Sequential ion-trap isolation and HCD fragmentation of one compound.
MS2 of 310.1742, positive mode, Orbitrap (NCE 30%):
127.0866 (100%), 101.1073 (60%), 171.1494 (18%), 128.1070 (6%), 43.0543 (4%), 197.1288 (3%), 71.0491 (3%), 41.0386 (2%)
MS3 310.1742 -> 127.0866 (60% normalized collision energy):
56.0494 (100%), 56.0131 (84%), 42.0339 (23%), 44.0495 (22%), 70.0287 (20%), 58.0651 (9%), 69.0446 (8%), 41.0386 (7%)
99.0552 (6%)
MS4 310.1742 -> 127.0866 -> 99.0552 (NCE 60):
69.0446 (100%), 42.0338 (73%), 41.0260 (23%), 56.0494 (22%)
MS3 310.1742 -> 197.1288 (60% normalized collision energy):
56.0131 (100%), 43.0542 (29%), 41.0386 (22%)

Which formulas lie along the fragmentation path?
C13H23F3N3O2+ -(C7H12F3NO)-> C6H11N2O+ -(C2H4)-> C4H7N2O+
C13H23F3N3O2+ -(C3H6F3N)-> C10H17N2O2+
1. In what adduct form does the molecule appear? [M+H]+
2. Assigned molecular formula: C13H22F3N3O2
3. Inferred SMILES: CC(C)C(=O)N1CCCN(C(=O)NC(C)C(F)(F)F)CC1
